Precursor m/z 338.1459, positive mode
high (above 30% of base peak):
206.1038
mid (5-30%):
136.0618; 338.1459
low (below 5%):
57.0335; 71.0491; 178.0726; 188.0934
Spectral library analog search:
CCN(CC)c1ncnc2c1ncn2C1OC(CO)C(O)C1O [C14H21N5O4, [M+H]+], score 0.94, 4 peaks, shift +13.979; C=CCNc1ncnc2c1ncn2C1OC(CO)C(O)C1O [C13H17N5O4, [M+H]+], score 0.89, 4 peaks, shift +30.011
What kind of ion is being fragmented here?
[M+H]+
What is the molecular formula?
C14H19N5O5
Diagnostic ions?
136.0618 = protonated adenine
RDBE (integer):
8
Which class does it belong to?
Purine nucleosides
Library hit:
Tecadenoson
Proposed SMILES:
OCC1OC(n2cnc3c(NC4CCOC4)ncnc32)C(O)C1O
MS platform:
Orbitrap ID-X
Which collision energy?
stepped or merged NCE 20/30/60
